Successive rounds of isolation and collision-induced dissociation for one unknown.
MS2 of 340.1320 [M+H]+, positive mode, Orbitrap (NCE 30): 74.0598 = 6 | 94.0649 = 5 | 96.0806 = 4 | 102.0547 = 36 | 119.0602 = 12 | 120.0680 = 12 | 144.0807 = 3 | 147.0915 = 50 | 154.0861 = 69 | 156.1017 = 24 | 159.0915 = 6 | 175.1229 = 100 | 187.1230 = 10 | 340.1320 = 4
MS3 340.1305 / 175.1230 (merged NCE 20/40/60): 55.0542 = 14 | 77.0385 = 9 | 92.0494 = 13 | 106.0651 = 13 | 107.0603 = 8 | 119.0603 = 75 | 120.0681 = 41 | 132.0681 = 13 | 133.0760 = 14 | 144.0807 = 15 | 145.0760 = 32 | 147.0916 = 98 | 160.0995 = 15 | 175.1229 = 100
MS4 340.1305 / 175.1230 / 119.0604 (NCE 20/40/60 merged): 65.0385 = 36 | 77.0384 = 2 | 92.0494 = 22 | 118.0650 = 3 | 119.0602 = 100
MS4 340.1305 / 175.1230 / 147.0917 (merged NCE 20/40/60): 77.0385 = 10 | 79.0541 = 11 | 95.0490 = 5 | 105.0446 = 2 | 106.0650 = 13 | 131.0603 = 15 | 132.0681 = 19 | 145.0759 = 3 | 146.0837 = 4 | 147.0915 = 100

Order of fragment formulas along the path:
C15H22N3O4S+, minus C4H7NO4S gives C11H15N2+, minus C4H8 gives C7H7N2+
C15H22N3O4S+, minus C4H7NO4S gives C11H15N2+, minus C2H4 gives C9H11N2+
{"formula": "C15H21N3O4S", "smiles": "COC(=O)CN1CCC(N2c3ccccc3N(C)S2(=O)=O)CC1"}
